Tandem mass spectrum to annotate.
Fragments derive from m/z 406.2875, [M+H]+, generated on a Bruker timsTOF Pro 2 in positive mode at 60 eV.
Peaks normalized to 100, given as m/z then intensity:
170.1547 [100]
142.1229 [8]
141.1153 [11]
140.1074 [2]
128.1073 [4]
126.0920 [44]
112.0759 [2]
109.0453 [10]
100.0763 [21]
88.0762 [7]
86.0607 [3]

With [M+H]+ as the ion type, we get M = 406.2875 - 1.0073 = 405.2802.
Taking C23H36FN3O2 from the 25 candidates at 10 ppm (+2.6 ppm error, RDBE 7).
Consistent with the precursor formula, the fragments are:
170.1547 C10H20NO+, loss of C13H17FN2O
142.1229 C8H16NO+, loss of C15H21FN2O
141.1153 C8H15NO+, loss of C15H22FN2O
128.1073 C7H14NO+, loss of C16H23FN2O
126.0920 C7H12NO+, loss of C16H25FN2O
109.0453 C7H6F+, loss of C16H31N3O2; fluorobenzyl
100.0763 C5H10NO+, loss of C18H27FN2O; methylene-morpholinium
88.0762 C4H10NO+, loss of C19H27FN2O
86.0607 C4H8NO+, loss of C19H29FN2O
Fragment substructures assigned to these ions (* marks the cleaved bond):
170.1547 *C(C(CC)CC)N1CCOCC1
128.1073 *NC(=O)C(*)C(CC)CC
126.0920 *NC(=O)C(*)C(CC)CC
109.0453 *Cc1ccc(F)cc1
The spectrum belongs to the C23H36FN3O2 compound CCC(CC)C(C(=O)NC1CCN(Cc2ccc(F)cc2)CC1)N1CCOCC1.
